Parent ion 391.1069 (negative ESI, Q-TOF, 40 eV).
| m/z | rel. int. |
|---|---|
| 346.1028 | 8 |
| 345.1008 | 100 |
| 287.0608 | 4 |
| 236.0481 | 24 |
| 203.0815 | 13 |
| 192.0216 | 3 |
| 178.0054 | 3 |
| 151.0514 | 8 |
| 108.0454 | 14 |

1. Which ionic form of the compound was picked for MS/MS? [M+HCOO]-
2. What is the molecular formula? C18H19ClN2O3
3. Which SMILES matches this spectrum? Cn1cc(C(=O)NC2(c3ccc(Cl)cc3)CCOCC2)ccc1=O
